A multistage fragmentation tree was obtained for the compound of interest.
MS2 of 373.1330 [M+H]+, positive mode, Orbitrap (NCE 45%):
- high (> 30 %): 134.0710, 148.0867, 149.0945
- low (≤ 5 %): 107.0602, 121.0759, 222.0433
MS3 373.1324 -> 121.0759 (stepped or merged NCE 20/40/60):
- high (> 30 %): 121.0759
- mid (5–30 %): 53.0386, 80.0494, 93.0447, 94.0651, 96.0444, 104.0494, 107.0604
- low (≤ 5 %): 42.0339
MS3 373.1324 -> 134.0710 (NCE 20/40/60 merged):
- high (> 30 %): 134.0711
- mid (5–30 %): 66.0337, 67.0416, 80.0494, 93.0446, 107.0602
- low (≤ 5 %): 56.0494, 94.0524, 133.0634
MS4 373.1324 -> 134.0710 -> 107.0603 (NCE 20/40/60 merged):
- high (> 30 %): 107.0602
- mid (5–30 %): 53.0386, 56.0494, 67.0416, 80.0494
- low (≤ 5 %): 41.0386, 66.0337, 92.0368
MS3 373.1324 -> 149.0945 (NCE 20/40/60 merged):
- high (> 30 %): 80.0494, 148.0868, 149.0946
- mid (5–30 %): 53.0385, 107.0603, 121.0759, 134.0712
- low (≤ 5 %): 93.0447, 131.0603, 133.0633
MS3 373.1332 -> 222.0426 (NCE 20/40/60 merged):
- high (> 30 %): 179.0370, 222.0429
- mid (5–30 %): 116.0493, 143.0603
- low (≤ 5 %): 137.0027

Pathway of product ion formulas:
C18H21N4O3S+ -(C11H12N2O3S)-> C7H9N2+
C18H21N4O3S+ -(C11H13NO3S)-> C7H8N3+ -(CHN)-> C6H7N2+
C18H21N4O3S+ -(C10H10NO3S)-> C8H11N3+
{"formula": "C18H20N4O3S", "smiles": "Cc1ncc(NS(=O)(=O)c2ccc3c(c2)CCCC(=O)N3)c(C2CC2)n1"}
